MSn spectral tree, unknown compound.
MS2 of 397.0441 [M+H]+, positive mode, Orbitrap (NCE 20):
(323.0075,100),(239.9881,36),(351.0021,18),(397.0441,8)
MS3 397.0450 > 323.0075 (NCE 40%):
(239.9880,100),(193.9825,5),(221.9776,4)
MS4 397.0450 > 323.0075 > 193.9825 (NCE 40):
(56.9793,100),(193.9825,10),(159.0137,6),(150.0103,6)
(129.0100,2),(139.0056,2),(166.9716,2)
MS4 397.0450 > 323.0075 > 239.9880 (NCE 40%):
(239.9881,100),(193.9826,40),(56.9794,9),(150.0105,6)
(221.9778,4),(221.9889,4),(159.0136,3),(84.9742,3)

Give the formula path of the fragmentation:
C17H18ClN2O3S2+ -(C3H6O2)-> C14H12ClN2OS2+ -(C5H7NOS)-> C9H5ClNS+
{"formula": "C17H17ClN2O3S2", "smiles": "CCOC(=O)C1CSCCN1C(=O)c1csc(-c2ccccc2Cl)n1", "name": "ethyl 4-[2-(2-chlorophenyl)-1,3-thiazole-4-carbonyl]thiomorpholine-3-carboxylate"}
